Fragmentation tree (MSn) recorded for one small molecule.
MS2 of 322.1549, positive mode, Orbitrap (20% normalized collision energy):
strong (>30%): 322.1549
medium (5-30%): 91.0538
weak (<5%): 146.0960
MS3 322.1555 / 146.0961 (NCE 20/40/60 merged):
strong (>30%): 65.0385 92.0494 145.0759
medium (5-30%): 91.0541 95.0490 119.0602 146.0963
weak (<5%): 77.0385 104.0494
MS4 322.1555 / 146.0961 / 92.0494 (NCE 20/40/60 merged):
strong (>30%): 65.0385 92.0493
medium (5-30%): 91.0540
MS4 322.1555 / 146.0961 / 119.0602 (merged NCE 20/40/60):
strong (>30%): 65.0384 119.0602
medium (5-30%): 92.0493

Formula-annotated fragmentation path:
C19H20N3O2+, minus C9H8N2O2 gives C10H12N+, minus C4H6 gives C6H6N+
Adduct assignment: [M+H]+. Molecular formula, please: C19H19N3O2. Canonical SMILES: O=C(COCc1ccccc1)N1CC(n2cnc3ccccc32)C1.
